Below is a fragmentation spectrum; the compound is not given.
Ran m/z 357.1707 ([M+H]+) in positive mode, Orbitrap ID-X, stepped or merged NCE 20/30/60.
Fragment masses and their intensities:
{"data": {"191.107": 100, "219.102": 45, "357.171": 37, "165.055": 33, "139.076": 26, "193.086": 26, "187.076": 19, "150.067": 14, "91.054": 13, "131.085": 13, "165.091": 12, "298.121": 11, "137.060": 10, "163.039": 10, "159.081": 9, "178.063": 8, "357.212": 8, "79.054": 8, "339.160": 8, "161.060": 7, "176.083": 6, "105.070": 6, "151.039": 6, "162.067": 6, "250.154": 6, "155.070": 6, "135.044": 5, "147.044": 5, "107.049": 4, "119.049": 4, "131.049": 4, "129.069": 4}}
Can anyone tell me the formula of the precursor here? C21H25O5+. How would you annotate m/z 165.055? C9H9O3+. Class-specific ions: 91.054 = benzyl/tropylium. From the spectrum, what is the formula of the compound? C21H24O5. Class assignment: Phenylpropanoids and polyketides > Stilbenes. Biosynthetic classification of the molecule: Shikimates and Phenylpropanoids; Lignans. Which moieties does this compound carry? ketone; phenol; methoxy; benzene ring. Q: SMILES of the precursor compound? C=CCc1cc(OC)c(O)c(C(C)C(=O)c2ccc(OC)c(OC)c2)c1. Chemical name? Carinatone.
